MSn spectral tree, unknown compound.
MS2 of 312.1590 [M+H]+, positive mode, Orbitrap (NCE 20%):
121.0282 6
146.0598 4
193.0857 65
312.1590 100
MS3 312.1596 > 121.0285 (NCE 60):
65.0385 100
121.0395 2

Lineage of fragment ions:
C19H22NO3+ -(C12H17NO)-> C7H5O2+
- Formula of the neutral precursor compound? C19H21NO3
- Top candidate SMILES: CCOCCOc1ccc(C(=O)N2CCc3ccccc32)cc1
